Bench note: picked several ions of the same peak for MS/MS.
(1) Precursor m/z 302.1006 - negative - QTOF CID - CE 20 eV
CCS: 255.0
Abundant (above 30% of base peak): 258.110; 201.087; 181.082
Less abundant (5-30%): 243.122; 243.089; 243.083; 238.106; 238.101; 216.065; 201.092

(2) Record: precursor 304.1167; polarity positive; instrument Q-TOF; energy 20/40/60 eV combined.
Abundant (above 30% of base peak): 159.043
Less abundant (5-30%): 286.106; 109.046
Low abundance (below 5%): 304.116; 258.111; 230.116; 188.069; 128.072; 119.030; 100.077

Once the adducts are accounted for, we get 303.1079 from 302.1006 as [M-H]-, 303.1094 from 304.1167 as [M+H]+.
Candidate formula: C14H16F3NO3
For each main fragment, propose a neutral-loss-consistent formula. from the [M-H]- precursor, 258.110 C13H15F3NO-; 243.089 C14H13NO3-; 216.065 C10H9F3NO-; 201.092 C13H13O2-
Record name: 2,2-dimethyl-2-[methyl({[3-(trifluoromethyl)phenyl]methyl})carbamoyl]acetic acid
Propose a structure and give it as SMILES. CN(Cc1cccc(C(F)(F)F)c1)C(=O)C(C)(C)C(=O)O
